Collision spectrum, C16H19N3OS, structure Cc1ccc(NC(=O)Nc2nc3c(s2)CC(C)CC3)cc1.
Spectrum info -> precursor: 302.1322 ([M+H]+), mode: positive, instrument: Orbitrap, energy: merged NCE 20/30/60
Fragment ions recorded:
46.9949:51 61.0105:34 62.0183:254 93.0696:92[C7H9+] 108.0806:27[C7H10N+] 113.0166:43[C4H5N2S+] 127.0322:198[C5H7N2S+] 169.0794:999[C8H13N2S+] 195.0586:171[C9H11N2OS+] 302.1321:505[C16H20N3OS+]
